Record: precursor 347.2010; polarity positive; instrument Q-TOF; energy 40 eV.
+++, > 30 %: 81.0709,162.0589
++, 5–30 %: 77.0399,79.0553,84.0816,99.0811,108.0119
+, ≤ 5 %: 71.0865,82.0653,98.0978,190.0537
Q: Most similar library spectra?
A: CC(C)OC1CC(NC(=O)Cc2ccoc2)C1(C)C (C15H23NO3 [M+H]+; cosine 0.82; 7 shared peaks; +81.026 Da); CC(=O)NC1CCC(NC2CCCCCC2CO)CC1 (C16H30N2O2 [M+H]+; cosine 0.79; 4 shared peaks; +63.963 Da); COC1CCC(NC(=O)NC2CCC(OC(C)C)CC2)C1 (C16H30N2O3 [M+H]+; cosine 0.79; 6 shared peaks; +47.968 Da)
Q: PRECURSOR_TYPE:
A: [M+H]+
Q: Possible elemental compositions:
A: C19H29F3S (-1.4 ppm), C16H30N2O4S (+3.2 ppm), C17H31FN2S2 (+7.1 ppm), C16H27FN2O5 (+9.6 ppm); 36 CHNOPSFCl formulas within 10 ppm
Q: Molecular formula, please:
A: C16H30N2O4S
Q: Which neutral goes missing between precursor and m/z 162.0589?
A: C10H19NO2
Q: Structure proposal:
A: CC(C)OC1CC(NC(=O)C2CCN(S(C)(=O)=O)CC2)C1(C)C
